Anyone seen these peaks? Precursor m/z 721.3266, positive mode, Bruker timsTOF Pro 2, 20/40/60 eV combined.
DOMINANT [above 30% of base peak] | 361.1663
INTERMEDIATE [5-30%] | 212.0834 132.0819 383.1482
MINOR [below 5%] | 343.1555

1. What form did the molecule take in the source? [2M+H]+
2. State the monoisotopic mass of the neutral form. 360.1586
3. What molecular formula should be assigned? C21H20N4O2
4. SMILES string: N1(C(=O)c2nc(C3CC3)n(-c3ccccc3)n2)CC(CO)c2ccccc21
